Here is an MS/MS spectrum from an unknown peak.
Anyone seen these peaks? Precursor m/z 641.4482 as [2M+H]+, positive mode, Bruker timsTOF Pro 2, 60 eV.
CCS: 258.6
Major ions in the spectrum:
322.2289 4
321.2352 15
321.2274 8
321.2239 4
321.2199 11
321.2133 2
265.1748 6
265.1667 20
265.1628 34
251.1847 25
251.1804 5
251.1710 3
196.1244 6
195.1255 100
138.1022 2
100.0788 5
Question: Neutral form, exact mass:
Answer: 320.2212
Question: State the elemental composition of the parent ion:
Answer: C34H57N8O4+
Question: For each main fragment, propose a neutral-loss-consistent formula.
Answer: 265.1667 C13H21N4O2+; 251.1847 C13H23N4O+; 195.1255 C9H15N4O+
Question: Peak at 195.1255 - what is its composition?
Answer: C9H15N4O+
Question: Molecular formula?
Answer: C17H28N4O2
Question: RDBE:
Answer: 6
Question: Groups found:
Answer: amide
Question: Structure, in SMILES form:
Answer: CC(C)COc1cncc(N2CCCN(C(=O)C(C)C)CC2)n1
